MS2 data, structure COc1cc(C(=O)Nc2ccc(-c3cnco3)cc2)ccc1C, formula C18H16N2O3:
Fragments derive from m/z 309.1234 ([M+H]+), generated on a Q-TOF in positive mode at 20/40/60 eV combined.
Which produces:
INTENSE (30-100%): 91.055; 149.061; 309.125
MODERATE (5-30%): 77.040; 121.065
FAINT (0-5%): 78.047; 105.034; 106.042; 159.056
